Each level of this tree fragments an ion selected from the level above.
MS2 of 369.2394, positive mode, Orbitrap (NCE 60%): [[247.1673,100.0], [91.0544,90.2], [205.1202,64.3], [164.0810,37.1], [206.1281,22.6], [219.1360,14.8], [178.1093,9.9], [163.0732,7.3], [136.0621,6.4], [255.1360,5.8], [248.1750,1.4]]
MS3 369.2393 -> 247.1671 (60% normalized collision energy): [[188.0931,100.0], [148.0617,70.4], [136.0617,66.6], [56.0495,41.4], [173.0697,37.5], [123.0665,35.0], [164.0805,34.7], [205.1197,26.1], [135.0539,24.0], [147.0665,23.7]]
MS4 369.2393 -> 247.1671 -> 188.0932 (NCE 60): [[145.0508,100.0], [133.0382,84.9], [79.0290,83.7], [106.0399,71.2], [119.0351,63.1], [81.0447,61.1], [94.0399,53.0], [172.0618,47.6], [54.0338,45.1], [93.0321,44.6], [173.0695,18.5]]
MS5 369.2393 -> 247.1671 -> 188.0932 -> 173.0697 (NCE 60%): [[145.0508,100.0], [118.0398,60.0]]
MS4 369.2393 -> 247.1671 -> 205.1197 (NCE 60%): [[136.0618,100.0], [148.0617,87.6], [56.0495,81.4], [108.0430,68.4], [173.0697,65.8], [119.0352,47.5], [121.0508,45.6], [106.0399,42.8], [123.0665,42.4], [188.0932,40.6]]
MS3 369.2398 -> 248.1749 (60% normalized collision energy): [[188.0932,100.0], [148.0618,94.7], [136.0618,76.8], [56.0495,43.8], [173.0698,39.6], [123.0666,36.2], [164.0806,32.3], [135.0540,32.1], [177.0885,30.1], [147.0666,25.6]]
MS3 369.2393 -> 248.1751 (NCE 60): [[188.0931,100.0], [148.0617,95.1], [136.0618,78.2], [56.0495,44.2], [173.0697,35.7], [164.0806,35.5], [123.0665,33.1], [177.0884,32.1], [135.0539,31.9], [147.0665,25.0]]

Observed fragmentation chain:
C20H29N6O+ -(C8H10O)-> C12H19N6+ -(C3H9N)-> C9H10N5+ -(CH3)-> C8H7N5+
C20H29N6O+ -(C8H10O)-> C12H19N6+ -(C3H6)-> C9H13N6+
ADDUCT	[M+H]+
FORMULA	C20H28N6O
SMILES	CCC(CO)Nc1nc(N(C)Cc2ccccc2)c2ncn(C(C)C)c2n1
NAME	Aftin-4
